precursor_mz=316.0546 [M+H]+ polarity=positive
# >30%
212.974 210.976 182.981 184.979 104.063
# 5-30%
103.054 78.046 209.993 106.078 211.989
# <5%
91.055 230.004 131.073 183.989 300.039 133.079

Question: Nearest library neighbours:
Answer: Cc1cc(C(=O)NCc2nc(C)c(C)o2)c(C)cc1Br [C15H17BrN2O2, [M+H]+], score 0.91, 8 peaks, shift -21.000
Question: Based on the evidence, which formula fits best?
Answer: C13H18BrNO3
Question: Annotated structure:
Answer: Cc1cc(C)c(Br)c(C(=O)NC(C)(CO)CO)c1
Question: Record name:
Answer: 2-bromo-N-(1,3-dihydroxy-2-methylpropan-2-yl)-3,5-dimethylbenzamide
Question: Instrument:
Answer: Bruker timsTOF Pro 2
Question: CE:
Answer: 40 eV
Question: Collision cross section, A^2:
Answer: 161.5
